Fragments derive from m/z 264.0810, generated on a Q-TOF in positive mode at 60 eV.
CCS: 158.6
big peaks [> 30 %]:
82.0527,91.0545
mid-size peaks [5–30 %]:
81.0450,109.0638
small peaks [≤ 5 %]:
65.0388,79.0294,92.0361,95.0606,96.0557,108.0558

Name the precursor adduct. [M+H]+. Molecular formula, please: C12H13N3O2S. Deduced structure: Nc1ccc(NS(=O)(=O)Cc2ccccc2)cn1.
